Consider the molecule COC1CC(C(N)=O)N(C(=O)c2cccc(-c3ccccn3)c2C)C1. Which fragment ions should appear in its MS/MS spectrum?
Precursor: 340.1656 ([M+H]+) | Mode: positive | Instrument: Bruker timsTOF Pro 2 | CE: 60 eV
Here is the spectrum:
> x=167.074 y=100 "C12H9N+"
> x=196.076 y=15 "C13H10NO+"
> x=166.066 y=5 "C12H8N+"
> x=141.070 y=5
> x=153.058 y=3 "C11H7N+"
